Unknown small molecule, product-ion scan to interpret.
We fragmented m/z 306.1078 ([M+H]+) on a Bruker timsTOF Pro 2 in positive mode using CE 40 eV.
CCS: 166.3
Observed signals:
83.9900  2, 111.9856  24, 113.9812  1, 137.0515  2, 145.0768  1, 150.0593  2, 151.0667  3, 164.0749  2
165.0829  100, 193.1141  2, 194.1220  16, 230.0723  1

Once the [M+H]+ adduct is accounted for, M = 306.1078 - 1.0073 = 305.1005 Da.
Of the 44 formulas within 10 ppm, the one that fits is C15H16FN3OS (+2.3 ppm, RDBE 9).
MS2 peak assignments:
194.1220 C11H15FN2+, loss of C4H2NOS
165.0829 C9H10FN2+, loss of C6H7NOS
151.0667 C8H8FN2+, loss of C7H9NOS
111.9856 C4H2NOS+, loss of C11H15FN2
Possible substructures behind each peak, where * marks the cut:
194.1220 *N1CCN(CCC)c2ccc(F)cc21
165.0829 *CN1CCN(*)c2cc(F)ccc21
151.0667 *N1CCN(*)c2cc(F)ccc21
111.9856 *C(=O)c1cscn1
The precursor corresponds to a C15H16FN3OS species with structure N1(CCC)CCN(C(=O)c2cscn2)c2cc(F)ccc21.
